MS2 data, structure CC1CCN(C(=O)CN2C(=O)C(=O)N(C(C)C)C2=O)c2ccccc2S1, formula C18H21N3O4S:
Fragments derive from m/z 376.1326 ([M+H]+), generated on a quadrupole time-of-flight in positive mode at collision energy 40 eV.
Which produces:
180.085:999 138.038:990 98.060:567 169.062:371 141.067:317 99.019:218 150.038:147 179.077:142 192.085:124 124.022:119 94.065:116 146.097:116 136.023:86 137.030:80 127.014:78 158.097:76 126.038:74 148.023:65 69.993:56 182.081:53
Ion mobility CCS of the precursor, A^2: 182.9
